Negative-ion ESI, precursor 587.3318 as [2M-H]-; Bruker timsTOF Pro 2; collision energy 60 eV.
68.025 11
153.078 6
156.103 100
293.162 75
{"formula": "C14H22N4O3", "precursor_ion": "C28H43N8O6-", "rdbe": "6", "smiles": "O=C(CCCn1cncn1)NC1CCCCCC1C(=O)O", "name": "2-[4-(1H-1,2,4-triazol-1-yl)butanamido]cycloheptane-1-carboxylic acid"}
